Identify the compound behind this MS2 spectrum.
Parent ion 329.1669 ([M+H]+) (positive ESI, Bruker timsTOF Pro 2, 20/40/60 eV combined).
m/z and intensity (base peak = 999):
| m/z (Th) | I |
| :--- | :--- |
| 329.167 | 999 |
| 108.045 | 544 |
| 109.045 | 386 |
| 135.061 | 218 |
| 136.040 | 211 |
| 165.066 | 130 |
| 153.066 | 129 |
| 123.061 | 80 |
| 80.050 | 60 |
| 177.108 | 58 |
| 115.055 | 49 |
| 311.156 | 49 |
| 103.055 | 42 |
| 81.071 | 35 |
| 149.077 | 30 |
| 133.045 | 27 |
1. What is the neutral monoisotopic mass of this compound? 328.1587
2. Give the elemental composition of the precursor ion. C19H22FN2O2+
3. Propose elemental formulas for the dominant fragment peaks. 165.066 C8H9N2O2+; 136.040 C7H6NO2+; 135.061 C9H8F+; 109.045 C7H6F+; 108.045 C6H6NO+
4. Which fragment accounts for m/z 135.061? C9H8F+
5. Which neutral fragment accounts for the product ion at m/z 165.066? C11H13F
6. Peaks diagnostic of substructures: 109.045 = fluorobenzyl
7. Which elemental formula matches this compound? C19H21FN2O2
8. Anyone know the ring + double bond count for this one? 10
9. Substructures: amide, phenol, benzene ring, pyridine, pyrrolidine, aryl fluoride
10. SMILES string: c1c(C)cc(C(=O)N2CCCC2(C)Cc2cccc(F)c2)nc1O
